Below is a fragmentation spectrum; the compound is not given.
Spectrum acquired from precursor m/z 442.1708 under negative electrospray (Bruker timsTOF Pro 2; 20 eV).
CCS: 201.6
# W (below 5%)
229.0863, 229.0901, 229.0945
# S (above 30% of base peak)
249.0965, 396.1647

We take [M+HCOO]-, so the intact neutral weighs 442.1708 - 44.9982 = 397.1726 Da.
How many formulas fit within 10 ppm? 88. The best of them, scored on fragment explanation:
C18H22F3N5O2 +0.1 ppm, 100%
C14H28ClN5O6 -0.5 ppm, 100%
C21H21F2N5O +3.0 ppm, 100%
C15H23N7O6 +4.1 ppm, 100%
Candidates C21H21F2N5O and C15H23N7O6 explain the spectrum equally; C21H21F2N5O is correct (+3.0 ppm, RDBE 13).
Fragment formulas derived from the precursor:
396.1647 C21H20F2N5O-, loss of formic acid from the adduct (CH2O2)
249.0965 C12H11F2N4-, loss of C10H11NO3
Observed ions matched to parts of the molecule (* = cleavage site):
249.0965 *N1CCn2c(Cc3cccc(F)c3F)nnc2C1
Match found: C21H21F2N5O / O=C(NCCc1ccccc1)N1CCn2c(Cc3cccc(F)c3F)nnc2C1
